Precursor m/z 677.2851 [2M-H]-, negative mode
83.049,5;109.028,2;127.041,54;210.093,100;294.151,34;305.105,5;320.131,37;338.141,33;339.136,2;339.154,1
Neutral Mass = 339.1471
Formula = C20H21NO4
Fragments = 338.141 C20H20NO4-, 320.131 C20H18NO3-, 294.151 C19H20NO2-, 210.093 C14H12NO-, 127.041 C6H7O3-
Rdbe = 11
Smiles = CC(C)(CC(=O)Nc1cccc(-c2ccc3c(c2)CCO3)c1)C(=O)O
Name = 3-{[3-(2,3-dihydro-1-benzofuran-5-yl)phenyl]carbamoyl}-2,2-dimethylpropanoic acid
Instrument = Bruker timsTOF Pro 2
Collision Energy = 60 eV
Ccs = 247.8
